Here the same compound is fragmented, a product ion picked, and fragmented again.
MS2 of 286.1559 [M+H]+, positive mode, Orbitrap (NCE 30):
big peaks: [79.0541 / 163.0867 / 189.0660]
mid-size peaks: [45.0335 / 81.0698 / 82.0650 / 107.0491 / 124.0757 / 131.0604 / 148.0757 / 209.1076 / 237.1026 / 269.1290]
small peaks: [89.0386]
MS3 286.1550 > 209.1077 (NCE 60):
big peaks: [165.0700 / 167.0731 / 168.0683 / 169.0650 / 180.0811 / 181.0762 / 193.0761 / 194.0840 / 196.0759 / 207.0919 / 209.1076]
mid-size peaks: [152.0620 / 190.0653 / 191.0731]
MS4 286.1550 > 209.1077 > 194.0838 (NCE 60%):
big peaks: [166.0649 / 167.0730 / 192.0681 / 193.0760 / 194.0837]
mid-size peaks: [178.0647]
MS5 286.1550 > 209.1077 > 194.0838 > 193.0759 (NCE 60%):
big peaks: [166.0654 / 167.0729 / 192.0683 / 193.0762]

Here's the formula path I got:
C16H20N3O2+ -(C2H7NO2)-> C14H13N2+ -(CH3)-> C13H10N2+ -(H)-> C13H9N2+
Formula	C16H19N3O2
Smiles	COCc1ccc(-c2noc(C3CC(N)C4CC34)n2)cc1
